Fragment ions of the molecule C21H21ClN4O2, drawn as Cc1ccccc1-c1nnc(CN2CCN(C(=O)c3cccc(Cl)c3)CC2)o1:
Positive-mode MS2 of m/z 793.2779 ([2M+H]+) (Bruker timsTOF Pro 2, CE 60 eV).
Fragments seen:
138.995: 6 [C7H4ClO+], 182.036: 6 [C9H9ClNO+], 237.079: 100 [C12H14ClN2O+]
Collision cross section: 273.3
